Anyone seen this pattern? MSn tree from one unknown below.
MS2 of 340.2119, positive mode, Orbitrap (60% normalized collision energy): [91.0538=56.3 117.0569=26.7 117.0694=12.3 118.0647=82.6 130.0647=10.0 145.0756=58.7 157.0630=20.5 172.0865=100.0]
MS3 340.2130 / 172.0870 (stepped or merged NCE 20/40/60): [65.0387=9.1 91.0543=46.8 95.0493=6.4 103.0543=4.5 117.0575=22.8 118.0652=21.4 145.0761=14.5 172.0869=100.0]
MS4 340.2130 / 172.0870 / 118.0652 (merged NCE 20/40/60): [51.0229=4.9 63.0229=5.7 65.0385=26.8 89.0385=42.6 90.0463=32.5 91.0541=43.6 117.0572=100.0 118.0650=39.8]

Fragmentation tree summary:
C19H26N5O+, minus C9H16N2O gives C10H10N3+, minus C2H2N2 gives C8H8N+
{"adduct": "[M+H]+", "formula": "C19H25N5O", "smiles": "CC(NCCCC1(C#N)CCOCC1)c1ccc(-n2cncn2)cc1"}
